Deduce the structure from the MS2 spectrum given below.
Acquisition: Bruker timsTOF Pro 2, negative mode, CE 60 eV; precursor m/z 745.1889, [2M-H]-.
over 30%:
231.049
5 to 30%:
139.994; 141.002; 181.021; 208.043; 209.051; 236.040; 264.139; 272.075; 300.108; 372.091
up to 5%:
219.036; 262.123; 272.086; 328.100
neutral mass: 373.0984
precursor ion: C38H37N2O10S2-
fragments: 372.091 C19H18NO5S-; 272.075 C15H14NO2S-; 236.040 C11H10NO3S-; 231.049 C13H11O2S-; 139.994 C6H4O2S-
formula: C19H19NO5S
rdbe: 11
groups: carboxylic acid, amide, benzene ring, pyrrolidine
smiles: O=C(O)C1CCCN1C(=O)c1ccc(S(=O)(=O)Cc2ccccc2)cc1
name: (2R)-1-(4-phenylmethanesulfonylbenzoyl)pyrrolidine-2-carboxylic acid
